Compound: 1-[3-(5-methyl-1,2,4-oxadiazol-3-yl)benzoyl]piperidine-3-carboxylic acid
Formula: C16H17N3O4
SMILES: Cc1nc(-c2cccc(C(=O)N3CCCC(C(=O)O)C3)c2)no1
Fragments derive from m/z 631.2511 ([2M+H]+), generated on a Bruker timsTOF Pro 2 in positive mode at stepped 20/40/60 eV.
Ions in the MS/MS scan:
HIGH (30-100%)	187.051 [C10H7N2O2+],316.130 [C16H18N3O4+]
MID (5-30%)	270.124 [C15H16N3O2+],298.120 [C16H16N3O3+]
LOW (0-5%)	112.076 [C6H10NO+],159.057 [C9H7N2O+]
